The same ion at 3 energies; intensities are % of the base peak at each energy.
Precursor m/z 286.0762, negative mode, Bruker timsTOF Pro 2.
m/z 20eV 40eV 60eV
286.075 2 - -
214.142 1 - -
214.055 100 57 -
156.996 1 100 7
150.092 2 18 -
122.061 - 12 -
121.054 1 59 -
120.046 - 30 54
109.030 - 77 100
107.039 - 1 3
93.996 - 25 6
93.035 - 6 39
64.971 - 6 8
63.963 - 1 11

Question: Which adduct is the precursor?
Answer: [M-H]-
Question: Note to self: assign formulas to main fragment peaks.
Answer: 214.055 C9H12NO3S-, 156.996 C6H5O3S-, 93.996 CH4NO2S-, 93.035 C6H5O-, 63.963 O2S-
Question: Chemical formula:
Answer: C12H17NO5S
Question: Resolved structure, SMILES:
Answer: CCOc1cccc(S(=O)(=O)N(C)CCC(=O)O)c1
